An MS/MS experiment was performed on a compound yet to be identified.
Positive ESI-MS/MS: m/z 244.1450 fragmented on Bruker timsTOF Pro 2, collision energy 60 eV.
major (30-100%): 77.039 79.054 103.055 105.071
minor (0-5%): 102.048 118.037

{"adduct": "[M+H]+", "formula": "C14H17N3O", "groups": "amide; benzene ring; pyrazole", "smiles": "Cc1ccc(CNC(=O)c2n[nH]c(C)c2C)cc1", "name": "4,5-dimethyl-N-[(4-methylphenyl)methyl]-1H-pyrazole-3-carboxamide"}
